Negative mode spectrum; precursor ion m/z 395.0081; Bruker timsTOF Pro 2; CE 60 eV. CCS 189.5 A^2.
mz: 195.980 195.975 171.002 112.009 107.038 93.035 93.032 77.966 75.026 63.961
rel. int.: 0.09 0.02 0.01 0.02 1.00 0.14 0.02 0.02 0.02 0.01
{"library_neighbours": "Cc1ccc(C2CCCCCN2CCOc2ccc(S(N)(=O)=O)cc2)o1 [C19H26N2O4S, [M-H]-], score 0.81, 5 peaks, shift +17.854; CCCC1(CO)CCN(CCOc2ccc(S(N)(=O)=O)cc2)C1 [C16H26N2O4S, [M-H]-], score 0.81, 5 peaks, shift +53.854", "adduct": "[M-H]-", "neutral_mass": "396.0158", "formula": "C14H12ClF3N2O4S", "groups": "sulfonamide; benzene ring; pyridine; trifluoromethyl; aryl chloride", "smiles": "NS(=O)(=O)c1ccc(OCCn2cc(C(F)(F)F)cc(Cl)c2=O)cc1"}
